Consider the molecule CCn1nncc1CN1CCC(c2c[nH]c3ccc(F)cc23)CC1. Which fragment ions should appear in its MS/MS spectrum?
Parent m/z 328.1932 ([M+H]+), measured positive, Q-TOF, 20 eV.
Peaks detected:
**low, 0-5%** 188.088 [C12H11FN+]
**mid, 5-30%** 139.124, 328.194 [C18H23FN5+]
**high, 30-100%** 231.130 [C14H16FN2+], 300.188
CCS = 185.9
